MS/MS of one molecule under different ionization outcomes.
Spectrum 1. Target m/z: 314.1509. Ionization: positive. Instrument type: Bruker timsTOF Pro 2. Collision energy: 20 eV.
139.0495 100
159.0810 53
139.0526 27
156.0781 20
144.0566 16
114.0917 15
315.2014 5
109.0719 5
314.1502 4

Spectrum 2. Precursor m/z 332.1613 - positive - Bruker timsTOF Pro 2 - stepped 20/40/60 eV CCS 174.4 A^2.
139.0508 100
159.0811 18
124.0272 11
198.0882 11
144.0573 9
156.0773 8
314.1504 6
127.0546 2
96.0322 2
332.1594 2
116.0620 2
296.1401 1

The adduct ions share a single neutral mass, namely 331.1542 from 314.1509 as [M+H-H2O]+, 331.1540 from 332.1613 as [M+H]+.
Predicted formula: C17H21N3O4. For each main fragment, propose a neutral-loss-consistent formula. from the [M+H]+ precursor, 198.0882 C8H12N3O3+, 159.0811 C11H11O+, 144.0573 C8H6N3+, 139.0508 C6H7N2O2+, 124.0272 C5H4N2O2+. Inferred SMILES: c1cc(OC)cc(C2CC(O)CN2C(=O)c2cc(OC)n(C)n2)c1.
